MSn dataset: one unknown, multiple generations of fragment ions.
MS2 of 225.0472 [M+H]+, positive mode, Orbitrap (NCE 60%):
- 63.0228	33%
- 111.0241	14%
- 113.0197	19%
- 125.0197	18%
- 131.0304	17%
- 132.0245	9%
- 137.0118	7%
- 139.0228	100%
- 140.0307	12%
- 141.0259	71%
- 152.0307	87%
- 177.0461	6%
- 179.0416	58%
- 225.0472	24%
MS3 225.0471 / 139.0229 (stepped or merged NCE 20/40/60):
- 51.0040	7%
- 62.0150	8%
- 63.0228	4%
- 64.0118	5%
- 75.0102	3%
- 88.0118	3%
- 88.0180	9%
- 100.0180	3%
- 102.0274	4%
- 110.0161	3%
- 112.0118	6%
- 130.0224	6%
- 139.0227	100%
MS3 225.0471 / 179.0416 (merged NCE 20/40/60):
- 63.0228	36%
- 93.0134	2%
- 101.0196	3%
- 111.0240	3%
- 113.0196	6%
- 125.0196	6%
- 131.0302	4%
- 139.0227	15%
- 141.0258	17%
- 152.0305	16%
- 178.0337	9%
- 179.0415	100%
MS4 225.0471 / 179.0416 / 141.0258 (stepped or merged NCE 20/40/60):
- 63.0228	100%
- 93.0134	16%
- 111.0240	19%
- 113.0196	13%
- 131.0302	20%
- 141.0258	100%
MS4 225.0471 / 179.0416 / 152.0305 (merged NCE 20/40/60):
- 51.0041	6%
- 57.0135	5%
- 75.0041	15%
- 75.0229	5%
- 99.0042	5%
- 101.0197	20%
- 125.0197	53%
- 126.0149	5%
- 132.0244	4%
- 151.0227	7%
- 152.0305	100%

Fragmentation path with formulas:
C10H7F2N2O2+, minus CH2O2 gives C9H5F2N2+, minus C3H2 gives C6H3F2N2+
C10H7F2N2O2+, minus CH2O2 gives C9H5F2N2+, minus CHN gives C8H4F2N+
Best-fit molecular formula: C10H6F2N2O2. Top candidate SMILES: O=C(O)c1ccn(-c2c(F)cccc2F)n1. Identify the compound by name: 1-(2,6-difluorophenyl)-1H-pyrazole-3-carboxylic acid.
